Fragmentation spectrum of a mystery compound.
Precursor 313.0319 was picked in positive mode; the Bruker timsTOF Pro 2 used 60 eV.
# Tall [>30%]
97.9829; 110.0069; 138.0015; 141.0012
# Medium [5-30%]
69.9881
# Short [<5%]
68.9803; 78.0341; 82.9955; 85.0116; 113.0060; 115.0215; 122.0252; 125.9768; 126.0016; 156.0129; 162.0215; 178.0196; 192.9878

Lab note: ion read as [M+H]+, so M = 313.0319 - 1.0073 = 312.0246 Da.
Mass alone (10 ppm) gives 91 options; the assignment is C12H12N2O4S2, error +2.5 ppm, RDBE 8.
Fragments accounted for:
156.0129 C6H6NO2S+, loss of C6H7NO2S
141.0012 C6H5O2S+, loss of C6H8N2O2S
138.0015 C6H4NOS+, loss of C6H9NO3S
110.0069 C5H4NS+, loss of C7H9NO4S
97.9829 C4H2OS+, loss of C8H11N2O3S
69.9881 C3H2S+, loss of C9H11N2O4S
68.9803 C3HS+, loss of C9H12N2O4S
Possible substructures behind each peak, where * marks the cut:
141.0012 *C(=O)c1cc(OC)cs1
110.0069 *CCc1nc(*)cs1
97.9829 *Oc1csc(*)c1
So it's COc1csc(C(=O)NCCc2nc(C(=O)O)cs2)c1, which fits C12H12N2O4S2.
